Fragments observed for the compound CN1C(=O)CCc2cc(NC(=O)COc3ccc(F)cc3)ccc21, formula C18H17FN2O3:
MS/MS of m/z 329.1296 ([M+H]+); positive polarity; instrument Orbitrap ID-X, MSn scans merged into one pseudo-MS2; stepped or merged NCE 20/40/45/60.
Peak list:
MEDIUM, 5-30%:
57.0134, 83.0290, 132.0807, 146.0837, 147.0677, 173.0710, 174.0788, 175.0866, 175.0992, 176.0944, 189.1021, 202.0736
LARGE, above 30% of base peak:
109.0446, 217.0972, 329.1297
